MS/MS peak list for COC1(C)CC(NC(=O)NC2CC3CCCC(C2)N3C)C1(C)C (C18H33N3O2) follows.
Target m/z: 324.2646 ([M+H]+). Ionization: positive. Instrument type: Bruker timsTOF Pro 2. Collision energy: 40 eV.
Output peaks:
Intermediate (5-30%): 79.055 81.070 95.086 112.113 124.112 324.265. Dominant (30-100%): 138.128 181.134.
